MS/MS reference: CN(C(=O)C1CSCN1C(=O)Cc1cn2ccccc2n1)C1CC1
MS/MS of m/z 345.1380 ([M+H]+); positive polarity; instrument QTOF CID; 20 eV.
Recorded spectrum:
LOW, below 5% | 276.0632; 248.0676
MID, 5-30% | 131.0609
HIGH, above 30% of base peak | 345.1388; 274.0646; 246.0701; 159.0559
Collision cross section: 177.2
